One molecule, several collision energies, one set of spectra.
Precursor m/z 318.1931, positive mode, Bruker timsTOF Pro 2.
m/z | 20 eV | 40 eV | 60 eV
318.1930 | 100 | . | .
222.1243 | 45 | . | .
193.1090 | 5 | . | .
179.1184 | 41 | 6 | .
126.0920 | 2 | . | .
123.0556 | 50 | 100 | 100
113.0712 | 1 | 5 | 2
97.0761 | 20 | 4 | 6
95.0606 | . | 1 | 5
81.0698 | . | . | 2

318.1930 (C16H24N5O2+) rules the low-energy spectrum, and 123.0556 (C6H7N2O+) rules the high-energy one.
Question: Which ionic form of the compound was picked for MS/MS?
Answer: [M+H]+
Question: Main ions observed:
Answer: 222.1243 C11H16N3O2+, 179.1184 C10H15N2O+, 123.0556 C6H7N2O+, 97.0761 C5H9N2+
Question: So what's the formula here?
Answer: C16H23N5O2
Question: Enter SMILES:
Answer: CCc1nnc(CC2CCC(NC(=O)c3c(C)cnn3C)C2)o1
Question: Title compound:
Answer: N-[(1S,3R)-3-[(5-ethyl-1,3,4-oxadiazol-2-yl)methyl]cyclopentyl]-1,4-dimethyl-1H-pyrazole-5-carboxamide
